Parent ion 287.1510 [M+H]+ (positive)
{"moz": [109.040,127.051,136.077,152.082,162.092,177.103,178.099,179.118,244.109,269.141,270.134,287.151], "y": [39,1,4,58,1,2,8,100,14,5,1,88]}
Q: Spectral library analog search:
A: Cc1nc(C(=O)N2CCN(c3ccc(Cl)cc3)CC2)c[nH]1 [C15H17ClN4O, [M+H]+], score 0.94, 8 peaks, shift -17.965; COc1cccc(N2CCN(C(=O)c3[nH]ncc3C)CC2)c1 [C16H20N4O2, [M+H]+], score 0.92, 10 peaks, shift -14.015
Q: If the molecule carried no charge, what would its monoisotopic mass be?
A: 286.1430
Q: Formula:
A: C15H18N4O2
Q: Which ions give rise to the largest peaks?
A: 244.109 C13H14N3O2+, 179.118 C10H15N2O+, 178.099 C9H12N3O+, 152.082 C7H10N3O+, 109.040 C5H5N2O+
Q: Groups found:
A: amide, phenol, aniline nitrogen, benzene ring, piperazine, imidazole
Q: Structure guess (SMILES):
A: Cc1nc(C(=O)N2CCN(c3cccc(O)c3)CC2)c[nH]1
Q: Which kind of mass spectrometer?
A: Bruker timsTOF Pro 2
Q: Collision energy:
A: 20 eV
Q: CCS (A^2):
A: 172.5
